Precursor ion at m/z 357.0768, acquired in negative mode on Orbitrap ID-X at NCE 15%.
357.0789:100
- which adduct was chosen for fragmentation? [M+Cl]-
- Neutral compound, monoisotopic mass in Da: 322.1075
- Which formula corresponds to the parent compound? C12H17F3N4OS
